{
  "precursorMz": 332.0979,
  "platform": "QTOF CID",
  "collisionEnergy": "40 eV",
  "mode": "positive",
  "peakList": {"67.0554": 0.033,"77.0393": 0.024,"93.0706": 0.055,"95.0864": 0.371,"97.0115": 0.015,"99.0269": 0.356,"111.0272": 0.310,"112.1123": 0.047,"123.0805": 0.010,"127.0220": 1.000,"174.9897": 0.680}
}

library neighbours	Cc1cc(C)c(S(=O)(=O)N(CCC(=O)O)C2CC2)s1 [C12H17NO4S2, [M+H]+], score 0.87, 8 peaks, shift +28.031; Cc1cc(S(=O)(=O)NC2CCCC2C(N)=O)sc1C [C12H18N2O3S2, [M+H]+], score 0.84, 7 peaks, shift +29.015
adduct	[M+H]+
formula	C14H21NO4S2
name	(1r,4r)-4-[(4,5-dimethylthiophene-2-sulfonamido)methyl]cyclohexane-1-carboxylic acid
smiles	Cc1cc(S(=O)(=O)NCC2CCC(C(=O)O)CC2)sc1C
